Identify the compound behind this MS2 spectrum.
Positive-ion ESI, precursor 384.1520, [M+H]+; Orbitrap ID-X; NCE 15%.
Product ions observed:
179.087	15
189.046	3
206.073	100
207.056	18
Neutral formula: C21H19F2N3O2
Which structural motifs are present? amide, benzene ring, pyrazole, aryl fluoride
Proposed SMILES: O=C(NC1(c2ccc(F)cc2)CCOCC1)c1ccn(-c2ccccc2F)n1
